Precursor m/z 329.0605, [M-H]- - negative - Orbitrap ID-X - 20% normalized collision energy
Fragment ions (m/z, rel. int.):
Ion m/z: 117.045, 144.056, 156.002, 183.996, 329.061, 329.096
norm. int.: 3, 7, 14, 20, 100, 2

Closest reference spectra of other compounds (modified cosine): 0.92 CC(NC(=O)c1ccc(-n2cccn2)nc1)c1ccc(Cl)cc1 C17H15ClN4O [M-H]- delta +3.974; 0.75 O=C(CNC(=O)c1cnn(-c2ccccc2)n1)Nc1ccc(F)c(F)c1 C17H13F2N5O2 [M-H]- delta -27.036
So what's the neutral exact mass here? 330.0684
Candidate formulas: C16H12ClFN4O (-1.8 ppm), C13H15FN2O5S (-2.4 ppm), C13H18ClF3O2S (+2.9 ppm), C17H10N6S (-3.0 ppm); 49 CHNOPSFCl formulas within 5 ppm
What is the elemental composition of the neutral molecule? C16H12ClFN4O
Note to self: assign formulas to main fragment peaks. 156.002 C7H4ClFN-, 144.056 C8H6N3-
Elucidated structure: O=C(NCc1ccc(F)c(Cl)c1)c1ccc(-n2cccn2)nc1
